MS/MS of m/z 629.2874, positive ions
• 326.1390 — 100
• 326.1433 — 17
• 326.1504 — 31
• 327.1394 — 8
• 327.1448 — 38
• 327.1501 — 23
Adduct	[2M+Na]+
Formula	C15H18FN5O
Precursor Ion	C30H36F2N10NaO2+
Fragments	326.1390 C15H18FN5NaO+
Instrument	Bruker timsTOF Pro 2
Collision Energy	20 eV
Ccs	274.0
